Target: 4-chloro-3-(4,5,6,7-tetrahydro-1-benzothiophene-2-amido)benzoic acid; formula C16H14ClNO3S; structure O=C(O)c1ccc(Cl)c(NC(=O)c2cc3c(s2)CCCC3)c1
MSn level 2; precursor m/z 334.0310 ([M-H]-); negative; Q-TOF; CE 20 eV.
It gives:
# m/z,I
126.012,5
195.980,2
254.065,63
290.041,50
298.056,5
334.032,100
